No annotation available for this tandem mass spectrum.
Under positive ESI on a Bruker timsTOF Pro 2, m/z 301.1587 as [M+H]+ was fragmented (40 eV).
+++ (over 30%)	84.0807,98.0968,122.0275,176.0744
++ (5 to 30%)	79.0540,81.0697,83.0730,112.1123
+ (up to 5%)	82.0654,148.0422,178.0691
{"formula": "C14H24N2O3S", "smiles": "CCS(=O)(=O)N1CCCC(C(=O)NC2(C3CC3)CC2)C1"}
